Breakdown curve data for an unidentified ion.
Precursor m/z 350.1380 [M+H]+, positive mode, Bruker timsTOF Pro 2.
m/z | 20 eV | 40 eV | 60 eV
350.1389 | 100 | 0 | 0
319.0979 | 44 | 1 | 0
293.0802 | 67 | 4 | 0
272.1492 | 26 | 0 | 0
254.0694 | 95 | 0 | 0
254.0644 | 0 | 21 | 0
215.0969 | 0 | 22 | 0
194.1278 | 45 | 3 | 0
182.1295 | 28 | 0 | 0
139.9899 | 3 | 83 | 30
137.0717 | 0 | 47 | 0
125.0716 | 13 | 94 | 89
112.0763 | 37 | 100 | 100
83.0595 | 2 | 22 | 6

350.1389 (C16H21ClN5O2+) dominates at low energy and 112.0763 (C6H10NO+) at high energy.
Identify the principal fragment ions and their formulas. 319.0979 C15H16ClN4O2+, 293.0802 C13H14ClN4O2+, 254.0694 C11H13ClN3O2+, 182.1295 C9H16N3O+, 139.9899 C6H3ClNO+, 137.0717 C7H9N2O+, 125.0716 C6H9N2O+, 112.0763 C6H10NO+. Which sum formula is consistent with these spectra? C16H20ClN5O2. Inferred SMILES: n1ccc(C2C(CNC(=O)c3ccncc3Cl)OCCN2C)n1C. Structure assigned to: 3-chloro-N-{[(2S,3S)-4-methyl-3-(1-methyl-1H-pyrazol-5-yl)morpholin-2-yl]methyl}pyridine-4-carboxamide.
